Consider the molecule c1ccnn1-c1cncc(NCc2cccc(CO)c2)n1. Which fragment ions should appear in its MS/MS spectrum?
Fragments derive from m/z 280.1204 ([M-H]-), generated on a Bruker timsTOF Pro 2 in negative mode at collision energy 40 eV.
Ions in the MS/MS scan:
high (over 30%): m/z 160.0628 / 223.1004
mid (5 to 30%): m/z 92.0257 / 118.0400 / 132.0441 / 133.0513 / 196.0877
low (up to 5%): m/z 67.0302 / 91.0307 / 105.0333 / 107.0500 / 145.0516 / 159.0549 / 221.0826
Collision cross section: 169.9
